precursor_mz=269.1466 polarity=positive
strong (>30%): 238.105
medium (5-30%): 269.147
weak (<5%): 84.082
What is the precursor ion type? [M+H]+. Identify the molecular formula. C14H18F2N2O. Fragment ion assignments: 238.105 C13H14F2NO+. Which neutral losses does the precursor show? CH5N (methylamine) to 238.105. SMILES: CNCC1CCCN1C(=O)Cc1cc(F)ccc1F. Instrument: Bruker timsTOF Pro 2. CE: 20 eV. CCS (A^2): 160.1.
